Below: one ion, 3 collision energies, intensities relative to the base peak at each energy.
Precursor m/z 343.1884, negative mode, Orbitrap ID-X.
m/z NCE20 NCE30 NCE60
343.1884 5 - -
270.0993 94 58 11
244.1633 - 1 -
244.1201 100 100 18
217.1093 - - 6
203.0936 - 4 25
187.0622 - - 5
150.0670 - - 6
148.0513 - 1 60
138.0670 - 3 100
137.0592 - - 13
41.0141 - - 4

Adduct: [M-H]-
Fragments: 270.0993 C13H12N5O2-; 244.1201 C12H14N5O-; 203.0936 C10H11N4O-; 148.0513 C7H6N3O-
Formula: C17H24N6O2
Smiles: Cc1nc(-n2nc(C3CC3)cc2NC(=O)NC(C)(C)C)[nH]c(=O)c1C
